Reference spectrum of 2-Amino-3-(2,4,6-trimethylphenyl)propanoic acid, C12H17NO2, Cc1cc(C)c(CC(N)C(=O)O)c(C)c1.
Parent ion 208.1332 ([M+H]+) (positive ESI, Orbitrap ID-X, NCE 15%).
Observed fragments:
Tall [30-100%]:
145.1012 [C11H13+] 162.1278 [C11H16N+] 191.1068 [C12H15O2+] 208.1334 [C12H18NO2+]
Medium [5-30%]:
149.0962 [C10H13O+] 161.0961 [C11H13O+]
